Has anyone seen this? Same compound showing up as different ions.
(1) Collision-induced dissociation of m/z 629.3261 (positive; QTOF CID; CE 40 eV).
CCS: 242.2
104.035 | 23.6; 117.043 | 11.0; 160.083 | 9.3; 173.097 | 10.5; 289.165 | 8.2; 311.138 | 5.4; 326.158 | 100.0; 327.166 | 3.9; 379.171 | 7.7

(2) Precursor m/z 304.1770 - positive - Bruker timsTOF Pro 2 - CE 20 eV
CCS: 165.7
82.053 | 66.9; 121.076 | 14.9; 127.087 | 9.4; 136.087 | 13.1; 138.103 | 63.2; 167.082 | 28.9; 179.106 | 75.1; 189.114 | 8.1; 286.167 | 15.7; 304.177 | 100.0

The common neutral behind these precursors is 303.1684 from 629.3261 as [2M+Na]+, 303.1697 from 304.1770 as [M+H]+.
Question: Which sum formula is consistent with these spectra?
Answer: C15H21N5O2
Question: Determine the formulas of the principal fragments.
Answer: from the [M+H]+ precursor, 286.167 C15H20N5O+, 167.082 C8H11N2O2+, 138.103 C7H12N3+, 121.076 C7H9N2+, 82.053 C4H6N2+
Question: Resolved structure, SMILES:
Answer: Cc1nn(C)c(C)c1OCC(=O)N1CCCC1c1ncc[nH]1
